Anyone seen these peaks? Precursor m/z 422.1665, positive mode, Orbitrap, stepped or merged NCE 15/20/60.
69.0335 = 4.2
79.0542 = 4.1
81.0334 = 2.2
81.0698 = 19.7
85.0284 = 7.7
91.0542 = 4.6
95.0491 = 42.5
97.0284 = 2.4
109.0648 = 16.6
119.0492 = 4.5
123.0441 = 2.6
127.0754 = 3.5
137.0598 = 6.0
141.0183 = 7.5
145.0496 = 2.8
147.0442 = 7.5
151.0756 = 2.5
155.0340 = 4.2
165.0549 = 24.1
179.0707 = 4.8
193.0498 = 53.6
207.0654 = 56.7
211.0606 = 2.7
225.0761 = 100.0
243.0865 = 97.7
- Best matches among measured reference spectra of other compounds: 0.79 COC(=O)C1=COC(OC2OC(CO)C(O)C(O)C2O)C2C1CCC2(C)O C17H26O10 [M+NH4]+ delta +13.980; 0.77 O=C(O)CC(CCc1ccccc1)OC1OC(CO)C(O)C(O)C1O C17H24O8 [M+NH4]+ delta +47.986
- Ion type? [M+NH4]+
- Elemental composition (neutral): C17H24O11
- To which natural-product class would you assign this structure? Terpenoids / Monoterpenoids / Iridoids monoterpenoids
- Predicted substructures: ester; ketone; alcohol; methoxy; glycoside
- Structure, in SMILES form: COC(=O)C1=COC(OC2OC(CO)C(O)C(O)C2O)C2C(C)CC(=O)C12O
- Exam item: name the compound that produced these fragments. Hastatoside
- Family-level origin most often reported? Verbenaceae
